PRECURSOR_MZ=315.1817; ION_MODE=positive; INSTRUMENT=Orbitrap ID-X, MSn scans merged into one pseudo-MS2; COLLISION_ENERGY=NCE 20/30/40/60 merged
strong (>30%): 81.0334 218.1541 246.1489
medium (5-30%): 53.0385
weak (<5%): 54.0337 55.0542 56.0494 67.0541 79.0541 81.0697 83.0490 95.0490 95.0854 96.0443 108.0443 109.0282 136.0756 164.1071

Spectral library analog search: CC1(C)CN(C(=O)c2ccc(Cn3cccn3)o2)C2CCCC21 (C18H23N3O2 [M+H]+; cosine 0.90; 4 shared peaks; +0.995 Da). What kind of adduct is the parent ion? [M+H]+. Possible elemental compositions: C9H24ClFN8O (-0.4 ppm), C17H22N4O2 (+0.5 ppm), C10H22N10S (-1.7 ppm); 15 CHNOPSFCl formulas within 5 ppm. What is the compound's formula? C17H22N4O2. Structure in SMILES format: O=C(c1ccc(Cn2ccnn2)o1)N1CCC2(CCCC2)CC1.
